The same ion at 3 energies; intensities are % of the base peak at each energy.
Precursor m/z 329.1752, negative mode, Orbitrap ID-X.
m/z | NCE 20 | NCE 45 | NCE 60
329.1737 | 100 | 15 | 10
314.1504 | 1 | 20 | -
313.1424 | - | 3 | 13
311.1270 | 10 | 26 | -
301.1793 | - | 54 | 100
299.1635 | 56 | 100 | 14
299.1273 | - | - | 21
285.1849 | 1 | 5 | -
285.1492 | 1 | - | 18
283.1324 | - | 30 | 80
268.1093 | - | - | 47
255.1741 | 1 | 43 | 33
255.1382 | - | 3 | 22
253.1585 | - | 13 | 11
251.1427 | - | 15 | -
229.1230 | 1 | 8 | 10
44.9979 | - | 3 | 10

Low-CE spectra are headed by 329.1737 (C20H25O4-); high-CE spectra are headed by 301.1793 (C19H25O3-).
What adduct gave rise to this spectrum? [M-H]-. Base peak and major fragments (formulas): 314.1504 C19H22O4-; 313.1424 C19H21O4-; 301.1793 C19H25O3-; 299.1635 C19H23O3-; 299.1273 C18H19O4-; 285.1492 C18H21O3-; 283.1324 C18H19O3-; 268.1093 C17H16O3-. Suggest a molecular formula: C20H26O4. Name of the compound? 7-[2-(furan-3-yl)ethyl]-5-hydroxy-7,8-dimethyl-5,6,6a,8,9,10-hexahydro-1H-benzo[d][2]benzofuran-3-one. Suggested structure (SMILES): c1cocc1CCC1(C)C(C)CCC23COC(=O)C2=CC(O)CC31.
